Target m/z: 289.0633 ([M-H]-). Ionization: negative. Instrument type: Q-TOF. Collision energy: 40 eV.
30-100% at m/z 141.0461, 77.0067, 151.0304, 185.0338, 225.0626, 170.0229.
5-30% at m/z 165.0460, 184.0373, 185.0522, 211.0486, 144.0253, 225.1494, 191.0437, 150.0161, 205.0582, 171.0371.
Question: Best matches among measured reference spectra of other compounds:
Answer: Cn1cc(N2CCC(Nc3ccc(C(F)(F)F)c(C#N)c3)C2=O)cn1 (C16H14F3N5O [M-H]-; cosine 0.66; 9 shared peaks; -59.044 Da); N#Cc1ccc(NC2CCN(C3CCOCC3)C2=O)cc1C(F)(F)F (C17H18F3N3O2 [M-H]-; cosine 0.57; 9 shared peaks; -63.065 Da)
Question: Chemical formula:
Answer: C12H13F3N2OS
Question: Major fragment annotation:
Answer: 225.0626 C11H8F3N2-; 185.0338 C8H4F3N2-; 170.0229 C8H3F3N-; 141.0461 C9H5N2-; 77.0067 C2H5OS-
Question: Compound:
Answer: 3-[(1-methanesulfinylpropan-2-yl)amino]-4-(trifluoromethyl)benzonitrile
Question: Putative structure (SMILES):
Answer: CC(CS(C)=O)Nc1cc(C#N)ccc1C(F)(F)F
